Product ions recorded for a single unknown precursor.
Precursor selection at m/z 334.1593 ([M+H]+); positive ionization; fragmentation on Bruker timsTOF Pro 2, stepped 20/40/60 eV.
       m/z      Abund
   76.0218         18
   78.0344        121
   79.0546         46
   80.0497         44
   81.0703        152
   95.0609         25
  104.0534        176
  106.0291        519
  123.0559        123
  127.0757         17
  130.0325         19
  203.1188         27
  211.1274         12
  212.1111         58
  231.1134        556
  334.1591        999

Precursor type [M+H]+; M(neutral) = 334.1593 - 1.0073 = 333.1520 Da.
Taking C17H23N3O2S from the 47 candidates at 10 ppm (+2.8 ppm error, RDBE 8).
Product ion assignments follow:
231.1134 C13H15N2O2+, loss of C4H9NS
123.0559 C6H7N2O+, loss of C11H17NOS
106.0291 C6H4NO+, loss of C11H20N2OS
104.0534 C4H10NS+, loss of C13H14N2O2
81.0703 C6H9+, loss of C11H15N3O2S
Give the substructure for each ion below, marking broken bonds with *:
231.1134 *C(=O)C1CCC(NC(=O)c2ccncc2)CC1
123.0559 *NC(=O)c1ccncc1
106.0291 *C(=O)c1ccncc1
104.0534 *N1CCSCC1
So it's O=C(NC1CCC(C(=O)N2CCSCC2)CC1)c1ccncc1, which fits C17H23N3O2S.
